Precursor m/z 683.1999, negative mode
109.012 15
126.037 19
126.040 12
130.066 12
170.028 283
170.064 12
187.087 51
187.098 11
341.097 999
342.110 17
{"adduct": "[2M-H]-", "formula": "C18H18N2O3S", "precursor_ion": "C36H35N4O6S2-", "fragments": "187.087 C11H11N2O-, 170.028 C7H8NO2S-", "smiles": "Cc1cccc2c(CC(=O)NC(CC(=O)O)c3cccs3)c[nH]c12", "instrument": "Bruker timsTOF Pro 2", "collision_energy": "20/40/60 eV combined", "ccs": "245.9"}
